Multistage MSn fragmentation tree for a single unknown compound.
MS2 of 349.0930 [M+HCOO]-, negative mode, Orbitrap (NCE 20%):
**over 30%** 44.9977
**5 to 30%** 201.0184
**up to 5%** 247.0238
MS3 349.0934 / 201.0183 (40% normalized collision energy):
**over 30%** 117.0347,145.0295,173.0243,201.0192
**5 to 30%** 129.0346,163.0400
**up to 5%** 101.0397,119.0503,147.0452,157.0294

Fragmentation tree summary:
C17H17O8-, minus C6H12O4 gives C11H5O4-
Formula	C16H16O6
Np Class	Shikimates and Phenylpropanoids; Coumarins
Smiles	CC(C)(O)C(O)COc1c2ccoc2cc2oc(=O)ccc12
Name	Oxypeucedanin
Main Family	Apiaceae
